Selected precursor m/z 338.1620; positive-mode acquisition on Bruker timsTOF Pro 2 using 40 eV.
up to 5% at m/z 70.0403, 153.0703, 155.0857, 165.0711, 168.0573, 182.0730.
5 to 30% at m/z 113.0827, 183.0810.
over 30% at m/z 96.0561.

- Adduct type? [M+H]+
- Deduce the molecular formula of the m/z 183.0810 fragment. C13H11O+
- Molecular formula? C18H19N5O2
- Proposed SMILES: CC(NC(=O)NCc1cccc(Oc2ccccc2)c1)c1nc[nH]n1
- Name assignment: 1-[(3-phenoxyphenyl)methyl]-3-[1-(1H-1,2,4-triazol-3-yl)ethyl]urea
